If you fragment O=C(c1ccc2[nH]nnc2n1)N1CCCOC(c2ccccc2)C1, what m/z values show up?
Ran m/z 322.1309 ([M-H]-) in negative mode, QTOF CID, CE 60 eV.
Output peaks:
# Tall (over 30%)
90.0220	89.0143
# Medium (5 to 30%)
118.0660 [C8H8N-]	116.0503 [C8H6N-]	91.0298
# Short (up to 5%)
119.0253
CCS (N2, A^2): 177.1
